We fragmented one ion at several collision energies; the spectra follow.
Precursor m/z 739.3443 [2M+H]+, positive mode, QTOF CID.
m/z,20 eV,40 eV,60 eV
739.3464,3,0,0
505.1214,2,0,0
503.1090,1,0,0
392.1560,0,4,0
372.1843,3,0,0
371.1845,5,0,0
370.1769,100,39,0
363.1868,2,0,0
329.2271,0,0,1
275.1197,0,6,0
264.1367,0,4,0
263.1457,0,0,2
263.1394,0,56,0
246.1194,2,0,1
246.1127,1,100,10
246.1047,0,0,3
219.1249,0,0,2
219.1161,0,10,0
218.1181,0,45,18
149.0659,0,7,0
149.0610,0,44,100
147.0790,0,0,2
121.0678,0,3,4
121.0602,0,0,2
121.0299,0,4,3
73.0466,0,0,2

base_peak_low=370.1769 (C20H24N3O4+); base_peak_high=149.0610 (C9H9O2+)
Formula: C20H23N3O4
Smiles: CCOc1ccccc1C(=O)N1CCCC1C(=O)NCc1ccc(O)nc1
